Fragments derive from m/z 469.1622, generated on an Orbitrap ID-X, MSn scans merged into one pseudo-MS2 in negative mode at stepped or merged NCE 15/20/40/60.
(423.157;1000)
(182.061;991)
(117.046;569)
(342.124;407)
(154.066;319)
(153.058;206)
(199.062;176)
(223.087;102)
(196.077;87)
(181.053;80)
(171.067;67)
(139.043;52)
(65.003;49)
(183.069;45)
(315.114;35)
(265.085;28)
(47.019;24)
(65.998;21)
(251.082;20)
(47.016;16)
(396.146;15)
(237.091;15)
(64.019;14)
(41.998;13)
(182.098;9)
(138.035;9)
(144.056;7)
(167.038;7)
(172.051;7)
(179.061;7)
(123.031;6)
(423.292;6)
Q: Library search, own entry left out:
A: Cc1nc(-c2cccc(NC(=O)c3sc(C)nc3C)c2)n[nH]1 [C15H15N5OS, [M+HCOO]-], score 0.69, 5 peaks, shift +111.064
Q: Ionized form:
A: [M+HCOO]-
Q: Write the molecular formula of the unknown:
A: C24H20N6O2
Q: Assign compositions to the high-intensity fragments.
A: 423.157 C24H19N6O2-, 223.087 C14H11N2O-, 199.062 C10H7N4O-, 171.067 C9H7N4-, 117.046 C7H5N2-
Q: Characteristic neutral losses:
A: CH2O2 (formic acid from the adduct) to 423.157
Q: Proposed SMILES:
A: n1(-c2ccccc2)cnnc1CNC(=O)c1cc(-c2ccc(C)cc2)nc2onc(C)c12
